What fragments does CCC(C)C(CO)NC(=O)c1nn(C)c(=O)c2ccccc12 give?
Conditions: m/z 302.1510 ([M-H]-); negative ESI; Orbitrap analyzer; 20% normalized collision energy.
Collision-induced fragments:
41.998:5 102.034:53 142.087:29 146.024:3 159.055:100 302.150:32
